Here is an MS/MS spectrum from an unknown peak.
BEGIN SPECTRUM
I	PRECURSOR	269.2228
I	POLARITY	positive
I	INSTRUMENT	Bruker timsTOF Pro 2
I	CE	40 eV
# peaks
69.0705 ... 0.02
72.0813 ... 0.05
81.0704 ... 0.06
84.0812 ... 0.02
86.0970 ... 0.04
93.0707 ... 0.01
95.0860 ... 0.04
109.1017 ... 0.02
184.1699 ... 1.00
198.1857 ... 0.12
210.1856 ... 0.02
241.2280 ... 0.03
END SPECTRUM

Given [M+H]+, one obtains M = 269.2228 - 1.0073 = 268.2155 Da.
Note: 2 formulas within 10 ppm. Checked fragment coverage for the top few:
C15H28N2O2 +1.7 ppm, 98%
C8H25FN8O +7.4 ppm, 6%
Unlike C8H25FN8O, C15H28N2O2 can explain m/z 184.1699, namely as C11H22NO+.
Result: C15H28N2O2 explains the most MS/MS signal at +1.7 ppm, RDBE 3.
Formulas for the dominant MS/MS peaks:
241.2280 C14H29N2O+, loss of carbon monoxide (CO)
198.1857 C12H24NO+, loss of C3H5NO
184.1699 C11H22NO+, loss of C4H7NO
95.0860 C7H11+, loss of C8H18N2O2
86.0970 C5H12N+, loss of C10H17NO2
81.0704 C6H9+, loss of C9H20N2O2
72.0813 C4H10N+, loss of C11H19NO2
Pieces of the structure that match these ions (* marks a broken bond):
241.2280 *C(C)N(CCCCC1CCOCC1)CCN(*)C
198.1857 *CN(CCCCC1CCOCC1)C(*)C
Conclusion: 1,3-dimethyl-4-[4-(oxan-4-yl)butyl]piperazin-2-one, C15H28N2O2, CC1C(=O)N(C)CCN1CCCCC1CCOCC1.
